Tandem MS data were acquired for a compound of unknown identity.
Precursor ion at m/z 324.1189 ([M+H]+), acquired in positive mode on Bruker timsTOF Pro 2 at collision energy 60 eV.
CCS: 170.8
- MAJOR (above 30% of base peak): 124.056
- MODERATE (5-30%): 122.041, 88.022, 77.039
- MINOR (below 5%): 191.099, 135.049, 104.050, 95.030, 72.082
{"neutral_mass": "323.1104", "precursor_ion": "C15H19FN3O2S+", "fragments": "124.056 C7H7FN+; 122.041 C7H5FN+; 88.022 C3H6NS+", "formula": "C15H18FN3O2S", "rdbe": "8", "groups": "amide, lactam, secondary amine, thioether, benzene ring, aryl fluoride", "smiles": "CN(C(=O)C1CSCN1)C1CCN(c2ccccc2F)C1=O", "name": "N-[1-(2-fluorophenyl)-2-oxopyrrolidin-3-yl]-N-methyl-1,3-thiazolidine-4-carboxamide"}
